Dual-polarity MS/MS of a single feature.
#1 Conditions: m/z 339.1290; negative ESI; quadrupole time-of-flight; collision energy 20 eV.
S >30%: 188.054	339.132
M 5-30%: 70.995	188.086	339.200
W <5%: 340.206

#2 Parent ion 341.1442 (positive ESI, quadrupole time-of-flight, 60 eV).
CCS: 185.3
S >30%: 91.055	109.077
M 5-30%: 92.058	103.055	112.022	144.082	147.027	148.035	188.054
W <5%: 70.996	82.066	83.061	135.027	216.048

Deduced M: 340.1363 from 339.1290 as [M-H]-; 340.1369 from 341.1442 as [M+H]+.
Q: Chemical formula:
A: C18H20N4OS
Q: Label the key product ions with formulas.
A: from the [M+H]+ precursor, 216.048 C12H10NOS+, 188.054 C11H10NS+, 112.022 C5H6NS+, 109.077 C6H9N2+, 91.055 C7H7+
Q: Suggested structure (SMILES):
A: Cc1nc(Cc2ccccc2)sc1C(=O)NCCc1ccnn1C
